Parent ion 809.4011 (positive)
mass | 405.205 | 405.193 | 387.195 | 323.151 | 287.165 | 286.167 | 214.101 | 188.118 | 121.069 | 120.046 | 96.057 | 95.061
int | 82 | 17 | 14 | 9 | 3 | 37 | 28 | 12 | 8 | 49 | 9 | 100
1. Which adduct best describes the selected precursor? [2M+H]+
2. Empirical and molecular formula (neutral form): C22H24N6O2
3. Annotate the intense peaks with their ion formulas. 323.151 C18H19N4O2+, 188.118 C11H14N3+, 120.046 C7H6NO+, 96.057 C4H6N3+, 95.061 C5H7N2+
4. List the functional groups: amide; aniline nitrogen; urea; benzene ring; imidazole
5. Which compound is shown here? 4-{[(1-methyl-1H-imidazol-2-yl)methyl]amino}-N-[4-methyl-3-(2-oxoimidazolidin-1-yl)phenyl]benzamide
6. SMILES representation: c1cc(NC(=O)c2ccc(NCc3nccn3C)cc2)cc(N2CCNC2=O)c1C
7. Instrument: Bruker timsTOF Pro 2
8. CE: 60 eV
9. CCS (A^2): 278.1
